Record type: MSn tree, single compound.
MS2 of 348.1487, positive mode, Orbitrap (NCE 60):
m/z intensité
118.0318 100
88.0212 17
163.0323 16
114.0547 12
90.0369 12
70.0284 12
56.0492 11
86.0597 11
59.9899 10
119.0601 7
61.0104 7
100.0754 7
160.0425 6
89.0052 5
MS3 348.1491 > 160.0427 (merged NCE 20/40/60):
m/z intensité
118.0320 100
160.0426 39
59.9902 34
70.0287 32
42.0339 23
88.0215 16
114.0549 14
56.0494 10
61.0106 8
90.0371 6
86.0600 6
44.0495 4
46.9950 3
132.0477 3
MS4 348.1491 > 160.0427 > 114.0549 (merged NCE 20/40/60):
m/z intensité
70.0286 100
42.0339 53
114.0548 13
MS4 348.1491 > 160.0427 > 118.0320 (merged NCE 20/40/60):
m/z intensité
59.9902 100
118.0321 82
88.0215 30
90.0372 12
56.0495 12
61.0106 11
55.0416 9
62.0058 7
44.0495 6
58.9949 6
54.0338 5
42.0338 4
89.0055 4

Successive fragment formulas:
C16H22N5O2S+ -(C10H12N4)-> C6H10NO2S+ -(CH2S)-> C5H8NO2+
C16H22N5O2S+ -(C10H12N4)-> C6H10NO2S+ -(C2H2O)-> C4H8NOS+
Question: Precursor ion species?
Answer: [M+H]+
Question: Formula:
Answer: C16H21N5O2S
Question: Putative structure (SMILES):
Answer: N1(C(=O)CSc2nnnn2-c2ccc(C(C)C)cc2)CCOCC1
